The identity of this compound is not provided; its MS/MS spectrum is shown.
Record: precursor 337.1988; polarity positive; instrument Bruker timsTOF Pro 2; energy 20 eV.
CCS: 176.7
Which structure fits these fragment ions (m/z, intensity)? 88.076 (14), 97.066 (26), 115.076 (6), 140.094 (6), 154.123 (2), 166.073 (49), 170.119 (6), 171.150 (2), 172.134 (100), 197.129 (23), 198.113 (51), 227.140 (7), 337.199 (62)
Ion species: [M+H]+. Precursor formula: C15H25N6O3+. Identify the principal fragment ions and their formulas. 198.113 C10H16NO3+; 172.134 C9H18NO2+; 166.073 C6H8N5O+. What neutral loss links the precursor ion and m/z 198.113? C5H9N5. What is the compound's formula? C15H24N6O3. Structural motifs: urea, morpholine. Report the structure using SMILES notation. CC1CN(C(=O)NCc2nnnn2C2CC2)CC2(CCCOC2)O1.
